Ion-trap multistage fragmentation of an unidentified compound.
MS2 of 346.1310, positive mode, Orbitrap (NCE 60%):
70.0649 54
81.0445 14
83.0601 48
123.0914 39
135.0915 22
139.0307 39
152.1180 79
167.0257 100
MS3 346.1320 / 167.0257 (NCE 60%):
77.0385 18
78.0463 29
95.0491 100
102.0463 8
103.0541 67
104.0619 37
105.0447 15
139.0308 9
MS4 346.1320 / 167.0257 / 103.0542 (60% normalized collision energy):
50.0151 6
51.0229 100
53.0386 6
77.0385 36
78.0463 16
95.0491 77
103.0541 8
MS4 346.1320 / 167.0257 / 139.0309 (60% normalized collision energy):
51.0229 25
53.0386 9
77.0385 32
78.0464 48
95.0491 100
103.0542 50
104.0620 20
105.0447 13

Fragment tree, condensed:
C18H21ClN3O2+, minus C9H13N3O gives C9H8ClO+, minus CHClO gives C8H7+
C18H21ClN3O2+, minus C9H13N3O gives C9H8ClO+, minus CO gives C8H8Cl+
Which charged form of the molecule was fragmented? [M+H]+
Which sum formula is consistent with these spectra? C18H20ClN3O2
Can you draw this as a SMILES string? O=C(Cc1cc(Cl)cc2c1OCC2)N1CCCC(c2ccn[nH]2)C1
